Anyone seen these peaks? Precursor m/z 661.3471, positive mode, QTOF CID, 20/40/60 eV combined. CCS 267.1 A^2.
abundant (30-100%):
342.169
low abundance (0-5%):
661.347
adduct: [2M+Na]+
formula: C18H25NO4
fragments: 342.169 C18H25NNaO4+
